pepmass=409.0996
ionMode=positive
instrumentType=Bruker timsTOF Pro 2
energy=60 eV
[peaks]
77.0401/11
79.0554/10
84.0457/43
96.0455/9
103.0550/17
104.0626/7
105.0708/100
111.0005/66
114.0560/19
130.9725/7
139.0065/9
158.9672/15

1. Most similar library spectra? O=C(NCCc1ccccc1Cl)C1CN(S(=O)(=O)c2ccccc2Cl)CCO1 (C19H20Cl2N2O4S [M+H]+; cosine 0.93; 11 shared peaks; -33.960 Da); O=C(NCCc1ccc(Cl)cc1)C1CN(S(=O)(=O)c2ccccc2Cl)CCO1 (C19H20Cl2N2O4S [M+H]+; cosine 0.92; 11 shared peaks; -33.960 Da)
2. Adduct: [M+H]+
3. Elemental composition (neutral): C19H21ClN2O4S
4. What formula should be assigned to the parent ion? C19H22ClN2O4S+
5. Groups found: amide; sulfonamide; benzene ring; morpholine; aryl chloride
6. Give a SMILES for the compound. O=C(NCCc1ccccc1)C1CN(S(=O)(=O)c2ccccc2Cl)CCO1
